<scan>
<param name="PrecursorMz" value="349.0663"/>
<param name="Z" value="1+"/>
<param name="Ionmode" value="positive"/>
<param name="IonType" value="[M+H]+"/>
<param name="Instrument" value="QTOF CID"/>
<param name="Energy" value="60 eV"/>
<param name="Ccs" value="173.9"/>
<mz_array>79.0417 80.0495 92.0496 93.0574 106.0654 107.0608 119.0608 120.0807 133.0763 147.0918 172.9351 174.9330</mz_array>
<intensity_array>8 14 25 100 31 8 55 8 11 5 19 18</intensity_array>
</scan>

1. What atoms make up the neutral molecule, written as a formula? C15H17BrN4O
2. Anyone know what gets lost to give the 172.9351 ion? C11H16N2
3. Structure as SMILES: c1nn(CC)c(C(=O)N(Cc2ccncc2)C2CC2)c1Br
